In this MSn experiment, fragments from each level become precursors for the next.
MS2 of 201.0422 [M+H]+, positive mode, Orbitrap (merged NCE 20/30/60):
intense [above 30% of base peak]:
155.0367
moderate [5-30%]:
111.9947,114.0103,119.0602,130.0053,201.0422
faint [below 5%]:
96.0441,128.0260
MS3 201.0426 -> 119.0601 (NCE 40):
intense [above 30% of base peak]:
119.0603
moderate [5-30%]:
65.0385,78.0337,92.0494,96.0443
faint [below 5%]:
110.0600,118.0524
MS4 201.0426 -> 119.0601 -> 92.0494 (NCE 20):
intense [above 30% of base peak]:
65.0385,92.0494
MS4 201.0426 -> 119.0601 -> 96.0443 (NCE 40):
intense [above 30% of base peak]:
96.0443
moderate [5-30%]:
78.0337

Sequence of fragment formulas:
C8H10ClN2O2+ -(CH3ClO2)-> C7H7N2+ -(CHN)-> C6H6N+
Formula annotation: C8H9ClN2O2. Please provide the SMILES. CN(CC(=O)O)c1ccc(Cl)cn1.
